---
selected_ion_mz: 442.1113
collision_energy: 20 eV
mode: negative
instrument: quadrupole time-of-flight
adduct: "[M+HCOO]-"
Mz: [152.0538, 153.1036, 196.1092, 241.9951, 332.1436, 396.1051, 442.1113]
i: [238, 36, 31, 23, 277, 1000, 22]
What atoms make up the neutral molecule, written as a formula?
C17H23N3O4S2
Precursor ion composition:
C18H24N3O6S2-
Deduced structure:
c12sccc1C(NC(=O)N1CC(NC(=O)C3CCC3)C1)CC(C)S2(=O)=O
